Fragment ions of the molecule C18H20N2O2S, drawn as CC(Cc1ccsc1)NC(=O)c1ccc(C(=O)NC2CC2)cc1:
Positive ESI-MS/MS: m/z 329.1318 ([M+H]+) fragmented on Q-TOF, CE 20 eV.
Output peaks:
97.012   74; 125.043   366; 148.040   92; 188.071   999; 205.098   255; 231.113   55; 272.075   240; 329.133   114
